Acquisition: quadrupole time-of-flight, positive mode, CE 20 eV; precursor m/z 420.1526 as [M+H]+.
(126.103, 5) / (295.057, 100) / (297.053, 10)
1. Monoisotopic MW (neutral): 419.1450
2. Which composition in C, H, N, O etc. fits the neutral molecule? C19H25N5O2S2
3. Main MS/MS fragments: 295.057 C13H15N2O2S2+, 126.103 C6H12N3+
4. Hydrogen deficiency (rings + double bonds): 10
5. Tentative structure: CCn1c(SC(C)C(=O)Nc2ccnn2C(C)C)nc2sc(C)c(C)c2c1=O
